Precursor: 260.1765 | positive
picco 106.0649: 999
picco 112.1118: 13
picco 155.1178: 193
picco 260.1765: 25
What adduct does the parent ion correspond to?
[M+H]+
Theoretical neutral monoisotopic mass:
259.1685
Predicted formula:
C15H21N3O
Give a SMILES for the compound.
O=C(NCCc1ccncc1)N1CC(CC2CC2)C1
Instrument:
Orbitrap ID-X
Collision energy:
20% (normalized)
